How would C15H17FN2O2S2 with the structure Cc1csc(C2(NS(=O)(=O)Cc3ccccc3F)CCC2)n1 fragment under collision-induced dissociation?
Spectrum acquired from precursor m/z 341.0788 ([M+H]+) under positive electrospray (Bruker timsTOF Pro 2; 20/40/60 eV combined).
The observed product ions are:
weak (below 5%):
112.0222, 150.0380, 341.0795 [C15H18FN2O2S2+]
medium (5-30%):
109.0454 [C7H6F+]
strong (above 30% of base peak):
137.0300, 152.0537
